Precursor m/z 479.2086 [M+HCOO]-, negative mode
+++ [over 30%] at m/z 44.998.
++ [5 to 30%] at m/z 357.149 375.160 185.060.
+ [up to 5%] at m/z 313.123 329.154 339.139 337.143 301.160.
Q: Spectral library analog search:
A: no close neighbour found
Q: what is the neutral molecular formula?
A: C24H31FO6
Q: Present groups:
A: ketone, alcohol, steroid-type tetracycle
Q: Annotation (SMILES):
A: CC1(C)OC2CC3C4CC(F)C5=CC(=O)C=CC5(C)C4C(O)CC3(C)C2(C(=O)CO)O1
Q: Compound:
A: flunisolide
Q: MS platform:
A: Orbitrap ID-X
Q: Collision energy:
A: NCE 30
